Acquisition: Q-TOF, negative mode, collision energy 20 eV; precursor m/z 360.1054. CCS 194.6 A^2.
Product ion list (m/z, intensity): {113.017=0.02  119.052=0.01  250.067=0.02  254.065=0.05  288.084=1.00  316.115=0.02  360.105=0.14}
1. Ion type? [M-H]-
2. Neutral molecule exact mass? 361.1126
3. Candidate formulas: C19H17F2NO4 (+0.3 ppm), C10H20FN3O10 (-1.6 ppm), C13H20ClN5O5 (-7.3 ppm), C12H26ClFN3O2PS (-8.1 ppm); 89 CHNOPSFCl formulas within 10 ppm
4. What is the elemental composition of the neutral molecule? C19H17F2NO4
5. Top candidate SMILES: O=C(O)CCN(Cc1ccc(F)c(F)c1)C(=O)C1Cc2ccccc2O1
6. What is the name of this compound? 3-{N-[(3,4-difluorophenyl)methyl]-1-(2,3-dihydro-1-benzofuran-2-yl)formamido}propanoic acid
